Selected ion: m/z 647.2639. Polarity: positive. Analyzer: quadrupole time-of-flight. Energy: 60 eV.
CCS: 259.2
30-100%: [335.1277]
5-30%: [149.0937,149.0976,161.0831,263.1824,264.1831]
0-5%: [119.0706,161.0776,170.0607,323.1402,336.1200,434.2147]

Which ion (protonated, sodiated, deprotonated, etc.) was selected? [2M+Na]+
Which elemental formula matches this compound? C12H20N6O2S
Any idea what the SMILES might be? C(C)(C)c1nc(NS(=O)(=O)c2cnn(C(C)C)c2)n(C)n1
